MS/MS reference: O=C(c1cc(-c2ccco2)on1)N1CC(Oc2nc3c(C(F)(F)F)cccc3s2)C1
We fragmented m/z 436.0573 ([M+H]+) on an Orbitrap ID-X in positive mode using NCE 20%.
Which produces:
major (above 30% of base peak): 81.0332 / 217.0609 [C11H9N2O3+]. moderate (5-30%): 189.0658 [C10H9N2O2+] / 204.0090 [C8H5F3NS+] / 232.0040 [C9H5F3NOS+] / 258.0197 / 301.0257 [C12H8F3N2O2S+] / 436.0573 [C19H13F3N3O4S+].
